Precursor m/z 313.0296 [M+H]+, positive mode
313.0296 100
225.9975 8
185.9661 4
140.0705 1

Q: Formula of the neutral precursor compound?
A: C11H13BrN4O2
Q: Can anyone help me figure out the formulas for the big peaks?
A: 225.9975 C8H9BrN3+; 185.9661 C5H5BrN3+
Q: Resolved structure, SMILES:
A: C1COC(=O)N1C1CCN(c2ncc(Br)cn2)C1
Q: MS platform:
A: Orbitrap ID-X
Q: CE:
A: NCE 20
